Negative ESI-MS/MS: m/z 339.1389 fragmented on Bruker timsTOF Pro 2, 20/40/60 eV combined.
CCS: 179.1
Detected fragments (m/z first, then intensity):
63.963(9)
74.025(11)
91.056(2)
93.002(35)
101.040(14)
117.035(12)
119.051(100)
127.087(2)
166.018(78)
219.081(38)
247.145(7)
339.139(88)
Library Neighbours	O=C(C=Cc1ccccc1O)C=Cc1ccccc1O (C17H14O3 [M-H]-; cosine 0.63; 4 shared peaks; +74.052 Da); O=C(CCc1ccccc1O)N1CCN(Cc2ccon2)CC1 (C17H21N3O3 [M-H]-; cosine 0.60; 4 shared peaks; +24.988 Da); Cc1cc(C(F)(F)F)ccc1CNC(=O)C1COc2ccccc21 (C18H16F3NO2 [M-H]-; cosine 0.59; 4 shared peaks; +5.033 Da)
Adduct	[M-H]-
Neutral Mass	340.1457
Formula	C16H24N2O4S
Fragments	247.145 C14H19N2O2-; 119.051 C8H7O-; 117.035 C8H5O-; 101.040 C8H5-; 93.002 C2H5O2S-; 63.963 O2S-
Smiles	CCS(=O)(=O)NCC(=O)N1CC(c2ccccc2)OCC1(C)C
